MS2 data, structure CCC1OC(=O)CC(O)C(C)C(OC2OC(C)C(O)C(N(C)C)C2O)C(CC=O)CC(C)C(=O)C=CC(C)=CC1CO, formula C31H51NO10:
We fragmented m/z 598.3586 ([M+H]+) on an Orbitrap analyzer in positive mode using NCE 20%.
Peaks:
132.102:8 156.102:4 174.112:100 598.358:16
